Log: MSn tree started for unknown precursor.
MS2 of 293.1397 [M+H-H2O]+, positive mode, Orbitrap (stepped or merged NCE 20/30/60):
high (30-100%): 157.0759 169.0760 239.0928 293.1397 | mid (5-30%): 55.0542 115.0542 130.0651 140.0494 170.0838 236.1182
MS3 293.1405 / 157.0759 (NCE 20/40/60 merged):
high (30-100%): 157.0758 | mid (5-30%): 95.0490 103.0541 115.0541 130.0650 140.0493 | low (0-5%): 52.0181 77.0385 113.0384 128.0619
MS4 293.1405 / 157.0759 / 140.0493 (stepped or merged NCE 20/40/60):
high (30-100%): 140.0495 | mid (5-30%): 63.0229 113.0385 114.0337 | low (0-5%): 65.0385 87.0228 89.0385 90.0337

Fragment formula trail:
C17H17N4O+, minus C7H8N2O gives C10H9N2+, minus H3N gives C10H6N+
Give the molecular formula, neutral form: C17H18N4O2
Identify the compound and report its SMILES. OC(c1ccccc1)c1cnn(Cc2nc(CC3CC3)no2)c1
